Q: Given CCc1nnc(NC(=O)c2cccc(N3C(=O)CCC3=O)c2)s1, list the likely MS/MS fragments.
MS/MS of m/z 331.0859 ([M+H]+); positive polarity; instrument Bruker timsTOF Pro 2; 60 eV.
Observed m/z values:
# above 30% of base peak
104.0500 [C7H6N+] 132.0446 [C8H6NO+]
# 5-30%
77.0378 [C6H5+] 78.0323 105.0362 118.0663 [C8H8N+] 146.0599 [C9H8NO+]
# below 5%
77.0355 117.0580 [C8H7N+] 174.0550 [C10H8NO2+] 202.0539 203.0544
Ion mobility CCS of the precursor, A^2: 183.2
